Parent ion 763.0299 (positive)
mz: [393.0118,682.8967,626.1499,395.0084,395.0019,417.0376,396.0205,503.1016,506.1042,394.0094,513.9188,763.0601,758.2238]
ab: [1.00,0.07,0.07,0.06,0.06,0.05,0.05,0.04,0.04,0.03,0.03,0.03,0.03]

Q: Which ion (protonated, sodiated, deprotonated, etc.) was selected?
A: [2M+Na]+
Q: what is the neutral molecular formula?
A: C15H15ClN2O3S2
Q: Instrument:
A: Bruker timsTOF Pro 2
Q: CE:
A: stepped 20/40/60 eV
Q: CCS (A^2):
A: 246.4
